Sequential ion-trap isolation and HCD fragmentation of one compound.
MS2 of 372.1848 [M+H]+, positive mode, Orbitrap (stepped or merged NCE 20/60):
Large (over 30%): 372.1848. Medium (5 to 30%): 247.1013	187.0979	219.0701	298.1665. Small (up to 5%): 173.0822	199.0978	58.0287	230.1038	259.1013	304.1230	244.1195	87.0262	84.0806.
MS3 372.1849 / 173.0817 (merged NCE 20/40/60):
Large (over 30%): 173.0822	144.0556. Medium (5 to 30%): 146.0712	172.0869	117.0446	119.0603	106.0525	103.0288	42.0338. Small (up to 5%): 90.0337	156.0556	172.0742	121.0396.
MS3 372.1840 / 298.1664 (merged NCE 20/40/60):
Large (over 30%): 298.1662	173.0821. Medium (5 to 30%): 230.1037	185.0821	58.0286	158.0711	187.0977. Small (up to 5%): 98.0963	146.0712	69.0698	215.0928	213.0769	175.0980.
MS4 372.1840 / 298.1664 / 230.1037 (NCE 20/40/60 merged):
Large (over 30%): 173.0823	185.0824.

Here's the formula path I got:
C19H26N5OS+, minus C10H17NOS gives C9H9N4+
C19H26N5OS+, minus C3H6S gives C16H20N5O+, minus C5H8 gives C11H12N5O+
{"formula": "C19H25N5OS", "smiles": "O=C(Cn1ccnc1-c1ccnc(N2CCSCC2)c1)NC1CCCC1"}
